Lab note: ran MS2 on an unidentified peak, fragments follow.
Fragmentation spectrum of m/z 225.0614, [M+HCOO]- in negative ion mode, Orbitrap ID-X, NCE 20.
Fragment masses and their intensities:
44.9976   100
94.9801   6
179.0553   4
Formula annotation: C6H12O6. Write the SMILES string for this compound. OC1C(O)C(O)C(O)C(O)C1O. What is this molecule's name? inositol.
